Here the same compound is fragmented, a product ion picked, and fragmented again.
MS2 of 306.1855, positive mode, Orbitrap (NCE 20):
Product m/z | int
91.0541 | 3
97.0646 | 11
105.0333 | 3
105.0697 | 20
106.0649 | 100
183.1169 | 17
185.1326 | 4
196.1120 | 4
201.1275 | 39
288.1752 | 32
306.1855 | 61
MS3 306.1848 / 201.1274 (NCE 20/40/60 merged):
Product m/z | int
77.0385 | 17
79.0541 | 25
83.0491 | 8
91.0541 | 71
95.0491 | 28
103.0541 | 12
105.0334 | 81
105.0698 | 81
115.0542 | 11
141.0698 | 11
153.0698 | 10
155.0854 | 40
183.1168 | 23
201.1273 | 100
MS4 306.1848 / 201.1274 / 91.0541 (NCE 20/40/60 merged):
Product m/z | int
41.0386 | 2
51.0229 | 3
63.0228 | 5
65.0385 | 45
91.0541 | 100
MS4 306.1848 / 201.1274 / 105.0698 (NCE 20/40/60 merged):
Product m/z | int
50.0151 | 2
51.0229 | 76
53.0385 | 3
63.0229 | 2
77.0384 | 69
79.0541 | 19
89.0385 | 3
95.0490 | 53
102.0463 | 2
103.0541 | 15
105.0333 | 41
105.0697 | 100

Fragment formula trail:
C21H24NO+, minus C7H7N gives C14H17O+, minus C7H10O gives C7H7+
C21H24NO+, minus C7H7N gives C14H17O+, minus C6H8O gives C8H9+
Adduct	[M+H]+
Formula	C21H23NO
Smiles	CC12CCCC(=O)C1C(c1ccccc1)NC2c1ccccc1
